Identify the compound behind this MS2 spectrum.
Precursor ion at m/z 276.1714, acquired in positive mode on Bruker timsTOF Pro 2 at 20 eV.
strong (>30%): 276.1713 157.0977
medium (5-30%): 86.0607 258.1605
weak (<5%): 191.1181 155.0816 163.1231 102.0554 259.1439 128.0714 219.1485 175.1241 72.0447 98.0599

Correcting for [M+H]+, the parent compound comes out at 276.1714 - 1.0073 = 275.1641 Da.
Only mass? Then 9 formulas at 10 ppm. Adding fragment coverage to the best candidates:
C8H21N9S +0.2 ppm, 69%
C12H22FN3O3 -1.4 ppm, 76%
C15H21N3O2 +2.7 ppm, 88%
C8H18FN9O +8.3 ppm, 9%
C12H25N3O2S -9.5 ppm, 75%
Best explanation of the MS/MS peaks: C15H21N3O2 (+2.7 ppm, RDBE 7).
Assign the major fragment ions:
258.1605 C15H20N3O+, loss of water (H2O)
191.1181 C11H15N2O+, loss of C4H7NO
157.0977 C7H13N2O2+, loss of C8H9N
155.0816 C7H11N2O2+, loss of C8H11N
86.0607 C4H8NO+, loss of C11H14N2O
Pretty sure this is O=C(C1CNCCO1)N1CCNCC1c1ccccc1 - formula checks out as C15H21N3O2.
